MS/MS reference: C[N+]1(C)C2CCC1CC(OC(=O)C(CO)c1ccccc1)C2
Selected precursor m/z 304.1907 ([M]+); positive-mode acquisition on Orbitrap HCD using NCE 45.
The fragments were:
over 30%: 138.1273 [C9H16N+]
5 to 30%: 46.0649 [C2H8N+], 93.0694 [C7H9+], 304.1908 [C18H26NO3+]
up to 5%: 91.0538 [C7H7+], 95.0851 [C7H11+]
